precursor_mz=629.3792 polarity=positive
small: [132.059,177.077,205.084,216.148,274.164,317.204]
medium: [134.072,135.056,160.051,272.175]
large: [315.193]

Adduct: [2M+H]+. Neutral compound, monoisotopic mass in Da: 314.1855. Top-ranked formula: C16H22N6O. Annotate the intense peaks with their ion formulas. 315.193 C16H23N6O+, 205.084 C8H9N6O+. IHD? 9. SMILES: CC1CC(C)CC(NC(=O)c2cccc(-n3nnnc3N)c2)C1. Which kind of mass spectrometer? Bruker timsTOF Pro 2. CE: stepped 20/40/60 eV. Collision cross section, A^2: 280.2.
